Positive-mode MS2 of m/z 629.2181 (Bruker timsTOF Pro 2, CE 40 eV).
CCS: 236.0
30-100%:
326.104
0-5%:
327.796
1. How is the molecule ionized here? [2M+Na]+
2. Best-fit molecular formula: C16H18ClN3O
3. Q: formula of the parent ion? C32H36Cl2N6NaO2+
